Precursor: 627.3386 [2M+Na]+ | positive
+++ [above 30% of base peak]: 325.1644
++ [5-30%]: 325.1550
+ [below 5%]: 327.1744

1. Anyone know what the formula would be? C16H22N4O2
2. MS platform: Bruker timsTOF Pro 2
3. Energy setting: 40 eV
4. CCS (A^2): 242.9
